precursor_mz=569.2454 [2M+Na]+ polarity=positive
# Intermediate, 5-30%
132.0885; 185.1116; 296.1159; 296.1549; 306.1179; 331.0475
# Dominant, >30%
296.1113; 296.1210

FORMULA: C15H16FN3O
INSTRUMENT: Bruker timsTOF Pro 2
COLLISION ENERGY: stepped 20/40/60 eV
CCS: 238.1
